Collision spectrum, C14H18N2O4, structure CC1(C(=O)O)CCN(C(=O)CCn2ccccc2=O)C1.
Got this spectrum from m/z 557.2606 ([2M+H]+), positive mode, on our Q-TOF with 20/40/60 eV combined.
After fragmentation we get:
84.0830 ... 2; 96.0457 ... 2; 138.0917 ... 8; 150.0568 ... 16; 166.0890 ... 3; 184.0965 ... 32; 279.1334 ... 100
Ion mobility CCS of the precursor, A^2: 208.1
